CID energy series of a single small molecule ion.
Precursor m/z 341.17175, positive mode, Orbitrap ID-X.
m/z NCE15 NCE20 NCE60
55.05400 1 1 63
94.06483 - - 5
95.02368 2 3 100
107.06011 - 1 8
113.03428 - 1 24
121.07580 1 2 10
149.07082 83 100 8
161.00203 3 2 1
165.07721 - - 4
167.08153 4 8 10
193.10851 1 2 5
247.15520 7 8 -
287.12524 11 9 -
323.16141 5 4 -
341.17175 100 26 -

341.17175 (C17H21N6O2+) dominates at low energy and 95.02368 (C4H3N2O+) at high energy.
- Which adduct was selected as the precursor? [M+H]+
- Note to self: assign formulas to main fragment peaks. 287.12524 C13H15N6O2+, 149.07082 C8H9N2O+, 95.02368 C4H3N2O+, 55.05400 C4H7+
- What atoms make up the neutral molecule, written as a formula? C17H20N6O2
- Structure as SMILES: CCn1c(C)cc2[nH]nc(NC(=O)c3ccnn3C3CCC3)c2c1=O
